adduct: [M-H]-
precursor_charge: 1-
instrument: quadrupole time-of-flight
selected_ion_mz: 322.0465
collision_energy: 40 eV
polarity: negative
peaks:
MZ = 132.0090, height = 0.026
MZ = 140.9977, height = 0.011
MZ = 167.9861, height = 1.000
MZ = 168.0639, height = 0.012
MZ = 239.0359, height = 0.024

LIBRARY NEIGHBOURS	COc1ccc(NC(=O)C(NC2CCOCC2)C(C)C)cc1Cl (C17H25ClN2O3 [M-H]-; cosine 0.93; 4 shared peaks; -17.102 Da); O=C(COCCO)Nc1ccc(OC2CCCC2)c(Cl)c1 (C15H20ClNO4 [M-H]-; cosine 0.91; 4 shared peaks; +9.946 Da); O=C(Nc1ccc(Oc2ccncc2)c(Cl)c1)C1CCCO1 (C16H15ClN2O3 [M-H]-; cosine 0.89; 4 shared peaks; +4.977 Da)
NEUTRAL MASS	323.0536
CANDIDATE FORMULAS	C13H13ClF3NO3 (+0.5 ppm), C10H10N7O4P (+1.8 ppm), C8H16ClF2N3O4S (+6.1 ppm); 83 CHNOPSFCl formulas within 10 ppm
FORMULA	C13H13ClF3NO3
FRAGMENTS	167.9861 C7H3ClNO2-
SMILES	N(C(=O)C1CCCO1)c1ccc(OCC(F)(F)F)c(Cl)c1
